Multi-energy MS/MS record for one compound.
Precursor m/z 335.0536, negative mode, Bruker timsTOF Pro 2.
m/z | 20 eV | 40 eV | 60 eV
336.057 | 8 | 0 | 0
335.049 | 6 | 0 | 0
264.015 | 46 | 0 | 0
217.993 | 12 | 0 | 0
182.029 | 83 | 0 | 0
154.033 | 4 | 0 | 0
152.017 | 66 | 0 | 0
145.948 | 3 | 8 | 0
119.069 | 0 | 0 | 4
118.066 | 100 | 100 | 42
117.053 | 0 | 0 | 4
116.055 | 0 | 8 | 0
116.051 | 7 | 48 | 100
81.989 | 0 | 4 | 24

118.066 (C8H8N-) dominates at low energy and 116.051 (C8H6N-) at high energy.
1. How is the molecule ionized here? [M-H]-
2. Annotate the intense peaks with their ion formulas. 264.015 C12H10NO2S2-; 217.993 C7H8NO3S2-; 182.029 C8H8NO2S-; 152.017 C7H6NOS-; 118.066 C8H8N-; 116.051 C8H6N-; 81.989 C4H2S-
3. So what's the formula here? C15H16N2O3S2
4. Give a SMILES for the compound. CC(=O)NCc1ccc(S(=O)(=O)N2CCc3ccccc32)s1
